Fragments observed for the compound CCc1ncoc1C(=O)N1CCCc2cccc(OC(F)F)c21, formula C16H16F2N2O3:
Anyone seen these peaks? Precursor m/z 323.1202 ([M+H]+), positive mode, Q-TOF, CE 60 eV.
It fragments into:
Mz 148.0397 Int 100 C8H6NO2+ | Mz 176.0709 Int 89 C10H10NO2+
Mz 132.0450 Int 61 | Mz 103.0543 Int 32 C8H7+
Mz 104.0495 Int 32 | Mz 182.0605 Int 30
Mz 210.0918 Int 29 | Mz 127.0545 Int 26
Mz 130.0651 Int 26 C9H8N+ | Mz 184.0758 Int 26
Mz 150.0358 Int 25 | Mz 182.0965 Int 23
Mz 167.0733 Int 20 | Mz 154.0655 Int 20
Mz 160.0758 Int 16 C10H10NO+ | Mz 92.0495 Int 15
Mz 96.0446 Int 15 C5H6NO+ | Mz 115.0546 Int 14 C9H7+
Mz 144.0813 Int 13 C10H10N+ | Mz 116.0516 Int 13
